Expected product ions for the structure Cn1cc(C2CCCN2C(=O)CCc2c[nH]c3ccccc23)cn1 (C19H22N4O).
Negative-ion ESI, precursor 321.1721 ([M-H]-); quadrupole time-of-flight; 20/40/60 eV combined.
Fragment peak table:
81.0459:22 121.0767:3 123.0930:5 150.1039:6 192.1143:68 321.1734:100
CCS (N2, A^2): 173.8
